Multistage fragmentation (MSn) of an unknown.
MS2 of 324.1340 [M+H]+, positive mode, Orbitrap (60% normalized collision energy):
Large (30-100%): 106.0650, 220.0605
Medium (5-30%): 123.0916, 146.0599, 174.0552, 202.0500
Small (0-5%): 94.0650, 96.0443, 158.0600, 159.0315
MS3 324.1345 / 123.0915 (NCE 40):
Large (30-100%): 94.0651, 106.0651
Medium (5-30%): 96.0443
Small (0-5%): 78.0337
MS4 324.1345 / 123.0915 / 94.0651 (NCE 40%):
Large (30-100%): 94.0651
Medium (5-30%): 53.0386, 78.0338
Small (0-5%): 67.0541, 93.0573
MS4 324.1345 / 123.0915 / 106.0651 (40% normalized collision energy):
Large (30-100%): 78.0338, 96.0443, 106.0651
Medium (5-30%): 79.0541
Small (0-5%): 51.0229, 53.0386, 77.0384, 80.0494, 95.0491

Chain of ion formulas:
C18H18N3O3+, minus C11H7NO3 gives C7H11N2+, minus CH3N gives C6H8N+
C18H18N3O3+, minus C11H7NO3 gives C7H11N2+, minus H3N gives C7H8N+
Question: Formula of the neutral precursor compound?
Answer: C18H17N3O3
Question: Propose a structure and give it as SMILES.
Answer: COc1ccc2c(=O)c(C(=O)NCCc3ccccn3)c[nH]c2c1
